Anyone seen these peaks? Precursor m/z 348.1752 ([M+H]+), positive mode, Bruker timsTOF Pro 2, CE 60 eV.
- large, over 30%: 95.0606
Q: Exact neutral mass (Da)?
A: 347.1667
Q: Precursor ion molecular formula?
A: C18H26N3O2S+
Q: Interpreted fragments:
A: 95.0606 C5H7N2+
Q: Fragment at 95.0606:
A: C5H7N2+
Q: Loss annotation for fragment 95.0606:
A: C13H19NO2S
Q: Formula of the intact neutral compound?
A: C18H25N3O2S
Q: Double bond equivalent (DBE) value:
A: 8
Q: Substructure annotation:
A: sulfone; secondary amine; benzene ring; pyrazole
Q: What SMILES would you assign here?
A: Cc1ccc(S(=O)(=O)C2CCCCC2NCc2ccnn2C)cc1
